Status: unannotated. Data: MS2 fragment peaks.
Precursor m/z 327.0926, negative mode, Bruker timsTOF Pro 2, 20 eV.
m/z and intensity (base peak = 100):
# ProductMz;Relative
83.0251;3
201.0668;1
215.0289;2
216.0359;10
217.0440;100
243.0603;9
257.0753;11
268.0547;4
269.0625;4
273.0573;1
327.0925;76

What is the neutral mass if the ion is [M-H]-? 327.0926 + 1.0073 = 328.0999 Da.
Taking C16H16N4O2S from the 72 candidates at 10 ppm (+1.5 ppm error, RDBE 11).
Candidate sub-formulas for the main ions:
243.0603 C13H11N2OS-, loss of C3H4N2O
217.0440 C11H9N2OS-, loss of C5H6N2O
216.0359 C11H8N2OS-, loss of C5H7N2O
Fragmentation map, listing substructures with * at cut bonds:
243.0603 *C(C)Sc1nc(=O)c(C)c(-c2ccccc2)[nH]1
217.0440 *Sc1nc(=O)c(C)c(-c2ccccc2)[nH]1
216.0359 *Sc1nc(=O)c(C)c(-c2ccccc2)[nH]1
Our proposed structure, Cc1nnc(C(C)Sc2nc(=O)c(C)c(-c3ccccc3)[nH]2)o1, matches the formula C16H16N4O2S.
